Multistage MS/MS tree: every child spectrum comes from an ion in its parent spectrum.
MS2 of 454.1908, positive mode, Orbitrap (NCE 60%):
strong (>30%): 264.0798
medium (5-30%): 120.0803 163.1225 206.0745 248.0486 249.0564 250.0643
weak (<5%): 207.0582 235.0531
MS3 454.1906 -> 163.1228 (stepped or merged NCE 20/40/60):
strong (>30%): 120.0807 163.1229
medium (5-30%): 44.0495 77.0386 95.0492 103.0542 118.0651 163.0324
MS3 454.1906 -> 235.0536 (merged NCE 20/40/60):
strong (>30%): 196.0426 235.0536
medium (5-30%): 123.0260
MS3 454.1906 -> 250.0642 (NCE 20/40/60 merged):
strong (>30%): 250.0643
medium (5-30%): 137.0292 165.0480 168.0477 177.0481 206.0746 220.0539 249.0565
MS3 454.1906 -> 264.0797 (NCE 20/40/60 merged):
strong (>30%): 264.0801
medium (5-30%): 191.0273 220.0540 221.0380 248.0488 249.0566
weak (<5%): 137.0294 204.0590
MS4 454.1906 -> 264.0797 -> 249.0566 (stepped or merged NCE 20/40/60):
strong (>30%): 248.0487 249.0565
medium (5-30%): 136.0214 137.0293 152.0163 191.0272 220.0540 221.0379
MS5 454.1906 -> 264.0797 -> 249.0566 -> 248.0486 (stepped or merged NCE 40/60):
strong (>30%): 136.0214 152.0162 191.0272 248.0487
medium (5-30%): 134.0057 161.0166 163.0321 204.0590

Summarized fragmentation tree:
C23H28N5O3S+ -(C13H13N3O3S)-> C10H15N2+
C23H28N5O3S+ -(C12H17N3O)-> C11H11N2O2S+
C23H28N5O3S+ -(C12H16N2O)-> C11H12N3O2S+
C23H28N5O3S+ -(C11H14N2O)-> C12H14N3O2S+ -(CH3)-> C11H11N3O2S+ -(H)-> C11H10N3O2S+
Question: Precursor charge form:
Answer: [M+H]+
Question: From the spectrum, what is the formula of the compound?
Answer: C23H27N5O3S
Question: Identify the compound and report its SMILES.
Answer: CCc1cnc2c(c1SCC(=O)N1CCN(c3ccccc3)CC1)c(=O)n(C)c(=O)n2C
